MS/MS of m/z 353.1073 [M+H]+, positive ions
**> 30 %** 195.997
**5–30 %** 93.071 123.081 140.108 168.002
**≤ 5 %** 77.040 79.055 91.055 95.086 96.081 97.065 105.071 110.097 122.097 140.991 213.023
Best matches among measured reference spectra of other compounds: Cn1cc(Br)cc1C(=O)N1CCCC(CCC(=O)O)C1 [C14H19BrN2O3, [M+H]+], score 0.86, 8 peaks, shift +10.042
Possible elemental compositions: C11H22F2O8S (-0.9 ppm), C17H18ClFN2O3 (+2.9 ppm), C23H13FN2O (-3.3 ppm); 113 CHNOPSFCl formulas within 10 ppm
What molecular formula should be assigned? C17H18ClFN2O3
Which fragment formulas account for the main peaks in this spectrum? 195.997 C9H4ClFNO+, 168.002 C8H4ClFN+, 140.108 C8H14NO+
Substructure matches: amide, alcohol, benzene ring, indole, aryl fluoride, aryl chloride
Q: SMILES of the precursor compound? O=C(NC1CC(O)C12CCOCC2)c1[nH]c2ccc(F)cc2c1Cl
MS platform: Bruker timsTOF Pro 2
Which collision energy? 40 eV
CCS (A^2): 178.2
